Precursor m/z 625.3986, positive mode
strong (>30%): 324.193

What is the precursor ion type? [2M+Na]+. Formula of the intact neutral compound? C19H27NO2. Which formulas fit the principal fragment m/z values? 324.193 C19H27NNaO2+. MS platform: Bruker timsTOF Pro 2. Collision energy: 40 eV. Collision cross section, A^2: 237.4.
